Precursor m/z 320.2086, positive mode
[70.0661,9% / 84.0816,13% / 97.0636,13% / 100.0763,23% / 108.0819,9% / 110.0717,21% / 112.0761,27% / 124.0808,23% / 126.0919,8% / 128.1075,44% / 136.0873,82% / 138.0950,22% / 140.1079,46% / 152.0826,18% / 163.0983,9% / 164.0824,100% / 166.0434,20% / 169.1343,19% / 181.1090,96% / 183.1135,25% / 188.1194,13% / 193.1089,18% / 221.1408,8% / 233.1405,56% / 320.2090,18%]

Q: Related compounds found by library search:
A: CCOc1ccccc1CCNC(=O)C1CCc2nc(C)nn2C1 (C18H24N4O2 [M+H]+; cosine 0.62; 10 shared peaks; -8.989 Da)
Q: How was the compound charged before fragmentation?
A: [M+H]+
Q: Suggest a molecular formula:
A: C16H25N5O2
Q: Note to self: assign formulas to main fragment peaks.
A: 233.1405 C12H17N4O+, 181.1090 C8H13N4O+, 164.0824 C8H10N3O+, 140.1079 C8H14NO+, 136.0873 C7H10N3+
Q: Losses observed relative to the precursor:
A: C4H9NO (morpholine) to 233.1405
Q: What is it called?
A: 3-methyl-N-{[1-(morpholin-4-yl)cyclopropyl]methyl}-5H,6H,7H,8H-[1,2,4]triazolo[4,3-a]pyridine-6-carboxamide
Q: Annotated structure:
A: Cc1nnc2n1CC(C(=O)NCC1(N3CCOCC3)CC1)CC2
Q: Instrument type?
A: Bruker timsTOF Pro 2
Q: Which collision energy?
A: 40 eV
Q: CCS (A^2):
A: 174.9
